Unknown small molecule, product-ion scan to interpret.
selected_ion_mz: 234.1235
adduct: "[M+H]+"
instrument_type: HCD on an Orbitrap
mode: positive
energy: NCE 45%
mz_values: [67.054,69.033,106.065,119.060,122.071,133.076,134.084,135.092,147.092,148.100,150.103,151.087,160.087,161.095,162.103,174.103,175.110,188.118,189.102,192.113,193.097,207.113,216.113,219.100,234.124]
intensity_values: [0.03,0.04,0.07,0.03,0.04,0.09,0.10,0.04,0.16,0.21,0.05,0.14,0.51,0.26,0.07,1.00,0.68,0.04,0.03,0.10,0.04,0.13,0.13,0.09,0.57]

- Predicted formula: C12H15N3O2
- Best-matching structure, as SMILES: n1c(C)cc2nc(C)c(CCC(=O)O)c(C)n12
